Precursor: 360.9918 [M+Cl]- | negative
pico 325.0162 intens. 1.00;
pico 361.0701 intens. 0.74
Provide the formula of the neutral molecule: C14H12Cl2N2O3. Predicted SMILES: O=C(NCCNC(=O)c1ccc(Cl)cc1Cl)c1ccco1. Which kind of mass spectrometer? Orbitrap ID-X. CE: NCE 20%.
